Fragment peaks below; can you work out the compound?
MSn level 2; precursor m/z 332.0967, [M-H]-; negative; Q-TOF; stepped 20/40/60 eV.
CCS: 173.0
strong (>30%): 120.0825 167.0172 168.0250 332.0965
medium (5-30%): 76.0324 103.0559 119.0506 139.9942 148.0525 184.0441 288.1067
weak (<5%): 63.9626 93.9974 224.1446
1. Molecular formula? C17H19NO4S
2. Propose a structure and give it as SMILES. Cc1cccc(N(C)S(=O)(=O)c2ccc(CCC(=O)O)cc2)c1
3. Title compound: 3-{4-[methyl(3-methylphenyl)sulfamoyl]phenyl}propanoic acid
